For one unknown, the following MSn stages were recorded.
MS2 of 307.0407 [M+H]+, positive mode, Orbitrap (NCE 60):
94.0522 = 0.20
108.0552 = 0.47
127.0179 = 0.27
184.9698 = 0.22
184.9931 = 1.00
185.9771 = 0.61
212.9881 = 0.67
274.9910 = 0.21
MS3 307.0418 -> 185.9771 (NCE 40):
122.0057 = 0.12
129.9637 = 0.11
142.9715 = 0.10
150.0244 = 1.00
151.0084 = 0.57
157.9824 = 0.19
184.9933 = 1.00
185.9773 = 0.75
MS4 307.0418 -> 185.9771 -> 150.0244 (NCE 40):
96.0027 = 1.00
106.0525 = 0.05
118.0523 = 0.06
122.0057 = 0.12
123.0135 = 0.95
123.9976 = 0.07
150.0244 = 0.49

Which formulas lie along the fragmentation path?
C13H12ClN4OS+ -(C6H7N3)-> C7H5ClNOS+
1. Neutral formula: C13H11ClN4OS
2. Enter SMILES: c12sc(NCc3ncccn3)nc1c(OC)ccc2Cl
3. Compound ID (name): 7-chloro-4-methoxy-N-[(pyrimidin-2-yl)methyl]-1,3-benzothiazol-2-amine
